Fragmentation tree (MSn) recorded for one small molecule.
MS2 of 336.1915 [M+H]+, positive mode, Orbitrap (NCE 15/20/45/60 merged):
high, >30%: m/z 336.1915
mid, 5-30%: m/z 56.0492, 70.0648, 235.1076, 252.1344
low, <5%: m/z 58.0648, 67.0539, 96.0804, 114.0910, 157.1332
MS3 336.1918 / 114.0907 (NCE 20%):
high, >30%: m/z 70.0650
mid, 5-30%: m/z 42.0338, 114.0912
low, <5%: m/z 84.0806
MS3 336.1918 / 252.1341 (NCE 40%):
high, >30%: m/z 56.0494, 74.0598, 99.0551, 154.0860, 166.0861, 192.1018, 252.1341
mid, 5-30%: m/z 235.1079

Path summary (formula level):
C17H26N3O4+, minus C11H14N2O3 gives C6H12NO+
C17H26N3O4+, minus C5H8O gives C12H18N3O3+
1. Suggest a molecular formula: C17H25N3O4
2. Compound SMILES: COc1cc(NC(=O)NC2CN(C3CCOCC3)C2)cc(OC)c1
3. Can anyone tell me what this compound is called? 1-(3,5-Dimethoxyphenyl)-3-[1-(oxan-4-yl)azetidin-3-yl]urea
